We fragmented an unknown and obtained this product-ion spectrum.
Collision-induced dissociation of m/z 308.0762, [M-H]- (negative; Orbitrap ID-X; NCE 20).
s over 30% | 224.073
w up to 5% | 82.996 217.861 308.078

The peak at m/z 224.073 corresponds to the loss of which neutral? C4H4S
Which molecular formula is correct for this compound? C15H16FNO3S
Which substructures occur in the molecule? amide; alcohol; methoxy; benzene ring; thiophene; aryl fluoride
Output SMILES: COc1ccc(C(=O)NCC(C)(O)c2cccs2)cc1F
